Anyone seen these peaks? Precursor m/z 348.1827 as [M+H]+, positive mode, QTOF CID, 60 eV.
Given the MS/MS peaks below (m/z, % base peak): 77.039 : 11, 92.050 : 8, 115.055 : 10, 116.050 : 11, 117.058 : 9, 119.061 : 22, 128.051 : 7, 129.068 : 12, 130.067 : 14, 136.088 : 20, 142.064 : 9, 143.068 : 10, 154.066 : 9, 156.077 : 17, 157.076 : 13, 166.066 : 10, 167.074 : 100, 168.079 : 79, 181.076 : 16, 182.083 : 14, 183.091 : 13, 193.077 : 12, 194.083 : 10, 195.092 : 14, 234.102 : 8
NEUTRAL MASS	347.1746
PRECURSOR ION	C20H22N5O+
FRAGMENTS	167.074 C12H9N+; 136.088 C7H10N3+; 119.061 C7H7N2+
DIAGNOSTIC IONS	77.039 = phenyl
FORMULA	C20H21N5O
RDBE	13
GROUPS	benzene ring, pyrazole, pyrimidine
SMILES	c1ccc(-n2nccc2C2OCCC2Nc2ccnc(C3CC3)n2)cc1
